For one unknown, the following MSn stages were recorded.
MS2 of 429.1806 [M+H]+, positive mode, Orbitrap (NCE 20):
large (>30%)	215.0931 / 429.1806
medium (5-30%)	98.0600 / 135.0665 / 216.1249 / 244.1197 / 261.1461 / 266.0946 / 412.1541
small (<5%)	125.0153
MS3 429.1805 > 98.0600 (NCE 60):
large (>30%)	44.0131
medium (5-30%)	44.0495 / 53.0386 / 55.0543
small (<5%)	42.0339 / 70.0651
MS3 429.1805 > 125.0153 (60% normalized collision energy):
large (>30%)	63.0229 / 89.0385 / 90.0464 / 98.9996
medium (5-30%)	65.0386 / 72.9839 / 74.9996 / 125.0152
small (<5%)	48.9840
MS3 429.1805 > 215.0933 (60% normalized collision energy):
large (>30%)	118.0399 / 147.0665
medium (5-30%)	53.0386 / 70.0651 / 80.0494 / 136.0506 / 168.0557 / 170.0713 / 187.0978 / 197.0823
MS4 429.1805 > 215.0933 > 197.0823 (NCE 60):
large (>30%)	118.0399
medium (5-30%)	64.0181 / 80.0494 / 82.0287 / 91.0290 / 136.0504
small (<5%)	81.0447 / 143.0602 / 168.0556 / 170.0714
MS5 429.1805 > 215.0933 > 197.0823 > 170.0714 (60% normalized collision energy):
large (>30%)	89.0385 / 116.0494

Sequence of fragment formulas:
C21H26ClN6O2+ -(C16H18ClN5O)-> C5H8NO+
C21H26ClN6O2+ -(C14H20N6O2)-> C7H6Cl+
C21H26ClN6O2+ -(C10H15ClN2O)-> C11H11N4O+ -(H2O)-> C11H9N4+ -(CHN)-> C10H8N3+
Formula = C21H25ClN6O2
Class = Organic acids and derivatives > Carboxylic acids and derivatives > Amino acids, peptides, and analogues
Name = capivasertib
Smiles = NC1(C(=O)NC(CCO)c2ccc(Cl)cc2)CCN(c2ncnc3[nH]ccc23)CC1
